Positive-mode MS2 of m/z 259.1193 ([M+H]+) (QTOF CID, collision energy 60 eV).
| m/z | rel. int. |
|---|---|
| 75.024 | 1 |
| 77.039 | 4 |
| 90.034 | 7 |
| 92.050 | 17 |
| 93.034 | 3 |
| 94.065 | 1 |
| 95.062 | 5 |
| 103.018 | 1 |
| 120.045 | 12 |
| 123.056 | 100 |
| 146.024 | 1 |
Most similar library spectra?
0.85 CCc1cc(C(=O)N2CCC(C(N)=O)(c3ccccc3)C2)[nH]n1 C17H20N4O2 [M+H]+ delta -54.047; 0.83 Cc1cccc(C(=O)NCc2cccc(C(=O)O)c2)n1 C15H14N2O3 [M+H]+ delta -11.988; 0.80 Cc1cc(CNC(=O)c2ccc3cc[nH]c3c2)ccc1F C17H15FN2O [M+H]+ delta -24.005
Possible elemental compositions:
C13H14N4O2 (+1.3 ppm), C7H20Cl2N6 (-2.4 ppm), C10H18ClF3N2 (+3.7 ppm), C7H19ClN4O4 (+9.8 ppm); 17 CHNOPSFCl formulas within 10 ppm
Which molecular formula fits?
C13H14N4O2
Functional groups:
amide; benzene ring; pyrazole
Structure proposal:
Cc1[nH]nc(C(=O)Nc2ccc(C(N)=O)cc2)c1C
